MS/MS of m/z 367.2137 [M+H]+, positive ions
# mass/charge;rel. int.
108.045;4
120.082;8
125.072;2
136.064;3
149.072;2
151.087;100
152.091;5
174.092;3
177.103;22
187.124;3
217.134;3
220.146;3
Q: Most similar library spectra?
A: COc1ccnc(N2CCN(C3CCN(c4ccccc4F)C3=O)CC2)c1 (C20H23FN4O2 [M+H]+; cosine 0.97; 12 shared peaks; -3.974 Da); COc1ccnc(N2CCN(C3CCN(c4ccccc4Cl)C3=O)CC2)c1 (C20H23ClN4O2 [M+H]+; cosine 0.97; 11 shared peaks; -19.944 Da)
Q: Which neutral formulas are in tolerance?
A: C15H32Cl2N6 (-0.3 ppm), C13H28ClFN8O (+1.5 ppm), C21H26N4O2 (+2.3 ppm), C13H31ClN8S (-4.6 ppm), C20H30O6 (+6.0 ppm); 40 CHNOPSFCl formulas within 10 ppm
Q: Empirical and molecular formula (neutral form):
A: C21H26N4O2
Q: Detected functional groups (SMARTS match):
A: lactam, methoxy, tertiary amine, benzene ring, pyridine, piperazine
Q: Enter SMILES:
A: COc1ccnc(N2CCN(C3CCN(c4ccc(C)cc4)C3=O)CC2)c1
Q: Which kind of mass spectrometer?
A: Bruker timsTOF Pro 2
Q: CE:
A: 40 eV
Q: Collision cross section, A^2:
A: 191.0
